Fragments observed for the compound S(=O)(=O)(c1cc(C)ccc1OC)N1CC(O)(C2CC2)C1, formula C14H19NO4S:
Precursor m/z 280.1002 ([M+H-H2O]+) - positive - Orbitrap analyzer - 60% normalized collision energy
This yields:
Major [over 30%]: 91.0545. Moderate [5 to 30%]: 65.0387 67.0544 94.0654 95.0494 109.0651. Minor [up to 5%]: 77.0388 80.0496 93.0702 105.0337.
